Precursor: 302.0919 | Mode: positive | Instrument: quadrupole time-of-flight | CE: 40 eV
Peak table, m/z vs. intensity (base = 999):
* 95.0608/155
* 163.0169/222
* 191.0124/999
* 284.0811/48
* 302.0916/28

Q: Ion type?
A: [M+H]+
Q: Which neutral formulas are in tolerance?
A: C15H15ClF3N (+0.4 ppm), C13H11F4N3O (+2.7 ppm), C7H14ClF2N7O2 (-6.4 ppm); 45 CHNOPSFCl formulas within 10 ppm
Q: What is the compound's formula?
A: C13H11F4N3O
Q: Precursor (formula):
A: C13H12F4N3O+
Q: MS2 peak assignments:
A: 191.0124 C8H3F4O+; 163.0169 C7H3F4+; 95.0608 C5H7N2+
Q: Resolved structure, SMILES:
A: Cc1n[nH]c(C)c1NC(=O)c1ccc(F)c(C(F)(F)F)c1
Q: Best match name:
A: N-(3,5-dimethyl-1H-pyrazol-4-yl)-4-fluoro-3-(trifluoromethyl)benzamide
